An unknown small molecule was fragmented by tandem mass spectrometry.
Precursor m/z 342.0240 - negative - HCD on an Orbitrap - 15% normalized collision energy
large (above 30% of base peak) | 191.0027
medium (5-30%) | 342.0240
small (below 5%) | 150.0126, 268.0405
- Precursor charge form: [M-H]-
- Neutral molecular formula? C13H9N7OS2
- Predicted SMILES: O=C(CSc1ncnc2nc[nH]c12)Nc1cccc2nsnc12
- What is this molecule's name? N-(2,1,3-benzothiadiazol-4-yl)-2-(9H-purin-6-ylsulfanyl)acetamide
